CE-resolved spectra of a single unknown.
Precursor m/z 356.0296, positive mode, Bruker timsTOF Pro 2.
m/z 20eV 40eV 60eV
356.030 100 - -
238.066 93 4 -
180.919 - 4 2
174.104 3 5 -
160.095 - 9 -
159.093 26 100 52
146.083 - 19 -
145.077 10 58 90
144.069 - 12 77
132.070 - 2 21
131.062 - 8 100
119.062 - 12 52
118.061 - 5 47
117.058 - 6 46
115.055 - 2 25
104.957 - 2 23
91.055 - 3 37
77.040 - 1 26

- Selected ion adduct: [M+H]+
- Label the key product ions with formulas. 238.066 C10H12N3O2S+, 159.093 C10H11N2+, 145.077 C9H9N2+, 77.040 C6H5+
- So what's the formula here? C14H14ClN3O2S2
- SMILES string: Cn1nc(CCNS(=O)(=O)c2ccc(Cl)s2)c2ccccc21
